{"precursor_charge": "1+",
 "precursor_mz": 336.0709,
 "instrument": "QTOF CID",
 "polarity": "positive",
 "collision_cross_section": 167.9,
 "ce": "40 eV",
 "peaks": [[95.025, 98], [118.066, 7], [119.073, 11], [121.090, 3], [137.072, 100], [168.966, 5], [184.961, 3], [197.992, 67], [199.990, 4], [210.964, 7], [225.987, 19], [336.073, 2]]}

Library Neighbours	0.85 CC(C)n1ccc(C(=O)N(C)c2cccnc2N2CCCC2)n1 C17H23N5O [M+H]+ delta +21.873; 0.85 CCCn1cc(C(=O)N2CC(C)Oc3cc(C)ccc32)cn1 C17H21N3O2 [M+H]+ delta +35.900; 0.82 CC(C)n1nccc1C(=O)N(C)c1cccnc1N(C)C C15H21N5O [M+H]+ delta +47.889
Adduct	[M+H]+
Formula	C15H18BrN3O
Smiles	CCCn1cc(C(=O)N(C)c2ccc(Br)cc2C)cn1
Name	N-(4-bromo-2-methylphenyl)-N-methyl-1-propyl-1H-pyrazole-4-carboxamide
